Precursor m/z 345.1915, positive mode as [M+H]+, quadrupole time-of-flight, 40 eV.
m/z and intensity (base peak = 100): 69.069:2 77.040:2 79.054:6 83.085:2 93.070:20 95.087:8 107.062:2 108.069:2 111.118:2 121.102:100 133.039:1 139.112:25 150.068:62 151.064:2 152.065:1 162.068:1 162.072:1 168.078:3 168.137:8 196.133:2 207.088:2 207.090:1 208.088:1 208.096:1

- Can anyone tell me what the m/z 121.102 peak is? C9H13+
- Going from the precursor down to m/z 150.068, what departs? C11H17NO2
- Assigned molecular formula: C18H24N4O3
- RDBE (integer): 9
- Report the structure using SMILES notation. O=C(CCC1CCCCC1)NCC(=O)Nc1ccc2[nH]c(=O)[nH]c2c1
- Structure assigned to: 3-cyclohexyl-N-{[(2-oxo-2,3-dihydro-1H-1,3-benzodiazol-5-yl)carbamoyl]methyl}propanamide
